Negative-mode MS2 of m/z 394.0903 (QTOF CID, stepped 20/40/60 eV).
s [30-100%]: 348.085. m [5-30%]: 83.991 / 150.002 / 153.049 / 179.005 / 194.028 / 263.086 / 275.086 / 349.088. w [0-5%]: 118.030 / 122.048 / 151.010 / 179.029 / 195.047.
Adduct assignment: [M+HCOO]-
Formulas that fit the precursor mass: C16H19N3O2S2 (+0.7 ppm), C13H17F6NOS (-4.0 ppm), C16H13F6NO (+5.6 ppm), C12H16F5NO5 (-7.9 ppm); 96 CHNOPSFCl formulas within 10 ppm
Elemental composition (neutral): C16H19N3O2S2
What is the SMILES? CS(=O)c1ccc(CNC(=O)NC(c2nccs2)C2CC2)cc1
Name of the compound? 3-[cyclopropyl(1,3-thiazol-2-yl)methyl]-1-[(4-methanesulfinylphenyl)methyl]urea
